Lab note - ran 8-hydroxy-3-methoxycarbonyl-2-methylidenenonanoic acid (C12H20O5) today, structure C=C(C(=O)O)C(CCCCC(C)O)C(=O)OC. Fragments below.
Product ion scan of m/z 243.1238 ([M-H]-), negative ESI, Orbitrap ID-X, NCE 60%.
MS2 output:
<mz>57.0342 41.0029 83.0499 69.0342 97.0655 55.0186 123.0811 95.0499 67.0186 138.0318 107.0499 81.0342</mz>
<intensity>100 69 59 59 55 48 38 33 27 21 21 20</intensity>
<ann>"C3H5O-" "C2HO-" "C5H7O-" "C4H5O-" "C6H9O-" "C3H3O-" "C8H11O-" "C6H7O-" "C4H3O-" "C7H6O3-" "C7H7O-" "C5H5O-"</ann>
